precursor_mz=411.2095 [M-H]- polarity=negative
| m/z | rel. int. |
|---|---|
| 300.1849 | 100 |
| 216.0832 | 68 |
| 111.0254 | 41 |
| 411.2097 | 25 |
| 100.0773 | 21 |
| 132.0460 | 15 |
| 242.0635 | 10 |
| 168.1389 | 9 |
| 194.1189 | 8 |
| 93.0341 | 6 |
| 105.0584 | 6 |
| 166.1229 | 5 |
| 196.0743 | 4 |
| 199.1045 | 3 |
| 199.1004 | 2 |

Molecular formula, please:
C24H29FN2O3
Peak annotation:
300.1849 C18H24N2O2-; 242.0635 C14H9FNO2-; 216.0832 C13H11FNO-; 194.1189 C11H16NO2-; 168.1389 C10H18NO-; 132.0460 C8H6NO-; 111.0254 C6H4FO-; 100.0773 C5H10NO-
Predicted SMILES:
c1cc(COc2cccc(F)c2)cc(NC(=O)C2CCN(C(=O)C(C)(C)C)CC2)c1
MS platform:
Bruker timsTOF Pro 2
CE:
40 eV
Collision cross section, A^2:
215.2
